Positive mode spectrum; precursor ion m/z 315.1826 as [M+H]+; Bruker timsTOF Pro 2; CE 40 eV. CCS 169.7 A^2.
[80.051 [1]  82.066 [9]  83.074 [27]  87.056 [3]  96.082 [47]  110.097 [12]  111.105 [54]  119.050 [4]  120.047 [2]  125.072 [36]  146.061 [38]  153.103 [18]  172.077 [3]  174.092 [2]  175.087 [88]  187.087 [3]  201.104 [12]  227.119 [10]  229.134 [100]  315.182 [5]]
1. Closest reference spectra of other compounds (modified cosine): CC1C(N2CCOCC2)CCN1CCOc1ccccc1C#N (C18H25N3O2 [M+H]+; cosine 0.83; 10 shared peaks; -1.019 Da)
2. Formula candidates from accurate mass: C14H23FN4O3 (-0.3 ppm), C12H25F3N4S (+0.4 ppm), C17H22N4O2 (+3.3 ppm), C16H26O6 (+7.6 ppm), C10H19FN10O (+8.2 ppm); 27 CHNOPSFCl formulas within 10 ppm
3. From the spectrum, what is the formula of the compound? C17H22N4O2
4. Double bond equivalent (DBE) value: 9
5. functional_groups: tertiary amine; nitrile; urea; benzene ring; piperidine
6. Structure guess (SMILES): N#Cc1ccccc1OCCN1CCC(N2CCNC2=O)CC1
